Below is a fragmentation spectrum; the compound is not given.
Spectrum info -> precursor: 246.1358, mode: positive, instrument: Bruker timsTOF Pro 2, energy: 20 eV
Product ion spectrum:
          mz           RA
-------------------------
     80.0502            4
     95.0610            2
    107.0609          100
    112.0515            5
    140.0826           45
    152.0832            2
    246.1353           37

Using [M+H]+, the arithmetic 246.1358 - 1.0073 gives 245.1285 Da for M.
Q: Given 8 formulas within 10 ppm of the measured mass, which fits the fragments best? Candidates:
C9H16FN5O2 -1.1 ppm, 100%
C10H20N3O2P -3.2 ppm, 100%
C12H15N5O +3.5 ppm, 100%
Fragment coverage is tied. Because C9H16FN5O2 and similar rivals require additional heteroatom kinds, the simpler C12H15N5O is chosen (+3.5 ppm; RDBE 8).
Interpreting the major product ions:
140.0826 C6H10N3O+, loss of C6H6N2
112.0515 C4H6N3O+, loss of C8H10N2
107.0609 C6H7N2+, loss of C6H9N3O
80.0502 C5H6N+, loss of C7H10N4O
This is N-[(2-aminopyridin-3-yl)methyl]-6-ethoxypyrimidin-4-amine (C12H15N5O): CCOc1cc(NCc2cccnc2N)ncn1
